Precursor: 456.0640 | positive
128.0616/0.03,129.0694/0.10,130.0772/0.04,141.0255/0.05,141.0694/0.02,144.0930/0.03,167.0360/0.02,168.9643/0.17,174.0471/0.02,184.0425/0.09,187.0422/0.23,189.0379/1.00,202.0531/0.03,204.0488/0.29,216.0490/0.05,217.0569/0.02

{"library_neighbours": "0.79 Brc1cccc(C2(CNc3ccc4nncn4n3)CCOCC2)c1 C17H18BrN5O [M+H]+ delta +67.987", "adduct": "[M+H]+", "formula": "C18H17BrF3N5O", "fragments": "216.0490 C7H5F3N5+; 204.0488 C6H5F3N5+; 189.0379 C6H4F3N4+; 184.0425 C6H4F2N5+; 168.9643 C7H6Br+; 129.0694 C10H9+", "groups": "benzene ring; trifluoromethyl; aryl bromide", "smiles": "FC(F)(F)c1nnc2ccc(NCC3(c4cccc(Br)c4)CCOCC3)nn12", "instrument": "Orbitrap ID-X", "collision_energy": "NCE 60%"}
